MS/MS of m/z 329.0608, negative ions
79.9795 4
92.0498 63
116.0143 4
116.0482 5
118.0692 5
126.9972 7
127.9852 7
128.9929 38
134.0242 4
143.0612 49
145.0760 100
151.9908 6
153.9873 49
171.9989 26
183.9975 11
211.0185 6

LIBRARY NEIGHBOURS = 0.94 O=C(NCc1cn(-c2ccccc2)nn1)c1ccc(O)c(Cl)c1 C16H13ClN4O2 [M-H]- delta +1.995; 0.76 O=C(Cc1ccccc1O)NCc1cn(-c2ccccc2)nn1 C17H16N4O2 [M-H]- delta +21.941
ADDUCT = [M-H]-
FORMULA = C16H14N2O4S
FRAGMENTS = 211.0185 C8H7N2O3S-; 79.9795 H2NO2S-
SMILES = NS(=O)(=O)c1ccc(CNC(=O)c2cc3ccccc3o2)cc1
INSTRUMENT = Bruker timsTOF Pro 2
COLLISION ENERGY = 40 eV
CCS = 186.6
